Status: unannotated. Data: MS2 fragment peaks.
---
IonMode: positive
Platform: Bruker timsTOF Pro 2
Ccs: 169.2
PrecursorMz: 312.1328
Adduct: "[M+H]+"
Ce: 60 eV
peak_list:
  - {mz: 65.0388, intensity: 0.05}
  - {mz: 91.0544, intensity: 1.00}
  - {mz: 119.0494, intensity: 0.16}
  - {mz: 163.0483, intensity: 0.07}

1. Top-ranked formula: C15H16F3N3O
2. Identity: N,3-dimethyl-N-{[1-(2,2,2-trifluoroethyl)-1H-imidazol-2-yl]methyl}benzamide
3. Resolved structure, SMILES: Cc1cccc(C(=O)N(C)Cc2nccn2CC(F)(F)F)c1
